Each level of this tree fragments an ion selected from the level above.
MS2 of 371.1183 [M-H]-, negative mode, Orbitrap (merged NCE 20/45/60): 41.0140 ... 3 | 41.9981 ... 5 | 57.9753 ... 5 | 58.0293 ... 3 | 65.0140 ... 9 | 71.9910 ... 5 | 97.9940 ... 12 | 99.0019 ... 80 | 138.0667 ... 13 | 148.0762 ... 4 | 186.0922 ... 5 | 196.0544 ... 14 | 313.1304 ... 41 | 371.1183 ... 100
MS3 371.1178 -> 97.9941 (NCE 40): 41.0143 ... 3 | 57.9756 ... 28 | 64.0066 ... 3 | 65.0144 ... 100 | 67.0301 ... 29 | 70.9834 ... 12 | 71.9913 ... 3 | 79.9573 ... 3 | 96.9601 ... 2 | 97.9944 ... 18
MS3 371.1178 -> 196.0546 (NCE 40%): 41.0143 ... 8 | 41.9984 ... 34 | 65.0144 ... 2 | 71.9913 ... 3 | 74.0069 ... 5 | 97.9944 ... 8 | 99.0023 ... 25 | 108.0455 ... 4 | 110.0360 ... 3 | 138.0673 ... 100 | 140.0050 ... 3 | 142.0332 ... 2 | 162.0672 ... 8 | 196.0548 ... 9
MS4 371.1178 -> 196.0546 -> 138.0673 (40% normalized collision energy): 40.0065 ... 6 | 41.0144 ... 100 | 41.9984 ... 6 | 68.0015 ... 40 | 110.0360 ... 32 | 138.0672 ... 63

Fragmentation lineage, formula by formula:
C18H19N4O3S- -(C15H17N2O3)-> C3H2N2S-
C18H19N4O3S- -(C10H9NO2)-> C8H10N3OS- -(C2H2S)-> C6H8N3O-
Q: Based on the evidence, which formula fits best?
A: C18H20N4O3S
Q: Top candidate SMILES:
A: CC(=O)NCc1ccc(C(=O)N2CCCC2C(=O)Nc2nccs2)cc1
